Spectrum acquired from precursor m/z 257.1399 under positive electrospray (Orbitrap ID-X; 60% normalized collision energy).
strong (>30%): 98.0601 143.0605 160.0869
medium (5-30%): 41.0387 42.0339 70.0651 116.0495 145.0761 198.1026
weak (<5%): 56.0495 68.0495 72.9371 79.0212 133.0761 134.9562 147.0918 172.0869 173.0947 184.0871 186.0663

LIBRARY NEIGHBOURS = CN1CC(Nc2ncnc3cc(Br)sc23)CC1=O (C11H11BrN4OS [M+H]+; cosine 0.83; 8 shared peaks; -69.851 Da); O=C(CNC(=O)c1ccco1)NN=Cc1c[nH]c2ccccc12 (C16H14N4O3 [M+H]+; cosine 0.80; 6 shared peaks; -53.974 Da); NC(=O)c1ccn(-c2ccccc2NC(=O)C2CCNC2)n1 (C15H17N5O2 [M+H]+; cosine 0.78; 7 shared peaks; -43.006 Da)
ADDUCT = [M+H]+
NEUTRAL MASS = 256.1324
CANDIDATE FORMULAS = C6H18ClFN8 (-0.3 ppm), C14H16N4O (+0.8 ppm), C10H21FO6 (+1.6 ppm), C14H24S2 (+2.7 ppm), C11H17FN4O2 (-3.6 ppm)
FORMULA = C14H16N4O
SMILES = Cc1ccc2ncnc(NC3CC(=O)N(C)C3)c2c1
